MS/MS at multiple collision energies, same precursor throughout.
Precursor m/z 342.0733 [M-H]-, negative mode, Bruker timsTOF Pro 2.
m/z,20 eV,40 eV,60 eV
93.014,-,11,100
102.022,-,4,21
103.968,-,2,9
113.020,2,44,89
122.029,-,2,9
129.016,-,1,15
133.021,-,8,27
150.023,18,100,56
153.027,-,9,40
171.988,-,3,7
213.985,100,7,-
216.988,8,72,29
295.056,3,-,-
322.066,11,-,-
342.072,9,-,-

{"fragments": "322.066 C14H13FN3O3S-; 113.020 C6H3F2-; 93.014 C6H2F-", "formula": "C14H15F2N3O3S", "smiles": "n1nc(CC2CCCC2)oc1NS(=O)(=O)c1c(F)cccc1F", "name": "N-[5-(cyclopentylmethyl)-1,3,4-oxadiazol-2-yl]-2,6-difluorobenzene-1-sulfonamide"}
